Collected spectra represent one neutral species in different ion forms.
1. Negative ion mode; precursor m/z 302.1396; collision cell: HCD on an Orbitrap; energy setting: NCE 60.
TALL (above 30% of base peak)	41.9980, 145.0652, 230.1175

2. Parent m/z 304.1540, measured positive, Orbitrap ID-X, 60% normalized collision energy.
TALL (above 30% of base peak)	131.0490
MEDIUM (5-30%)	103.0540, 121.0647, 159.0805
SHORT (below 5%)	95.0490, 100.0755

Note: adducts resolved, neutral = 303.1469 from 302.1396 as [M-H]-; 303.1467 from 304.1540 as [M+H]+.
Q: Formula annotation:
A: C17H21NO4
Q: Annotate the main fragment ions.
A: from the [M-H]- precursor, 230.1175 C14H16NO2-; 145.0652 C10H9O-; 41.9980 CNO-
Q: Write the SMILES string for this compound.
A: N(C(=O)c1ccc(C2CCC2)cc1)C1(C(=O)O)CCOCC1
